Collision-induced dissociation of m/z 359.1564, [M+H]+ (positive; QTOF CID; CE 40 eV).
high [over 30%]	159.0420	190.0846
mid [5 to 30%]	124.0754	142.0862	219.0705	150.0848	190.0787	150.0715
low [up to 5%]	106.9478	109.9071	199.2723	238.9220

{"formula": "C17H21F3N2O3", "groups": "amide, alcohol, benzene ring, trifluoromethyl", "smiles": "CC(O)C(NC(=O)C1CC1)C(=O)N(C)Cc1ccccc1C(F)(F)F"}
